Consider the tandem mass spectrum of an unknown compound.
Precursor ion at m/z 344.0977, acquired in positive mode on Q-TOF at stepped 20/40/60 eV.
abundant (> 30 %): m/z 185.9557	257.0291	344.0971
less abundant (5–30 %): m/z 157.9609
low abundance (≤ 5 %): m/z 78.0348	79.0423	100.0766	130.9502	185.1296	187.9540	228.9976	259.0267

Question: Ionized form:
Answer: [M+H]+
Question: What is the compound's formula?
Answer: C14H22BrN3O2
Question: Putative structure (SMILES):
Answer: CC(CCN1CCOCC1)NC(=O)c1cc(Br)cn1C
Question: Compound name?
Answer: 4-bromo-1-methyl-N-[4-(morpholin-4-yl)butan-2-yl]-1H-pyrrole-2-carboxamide
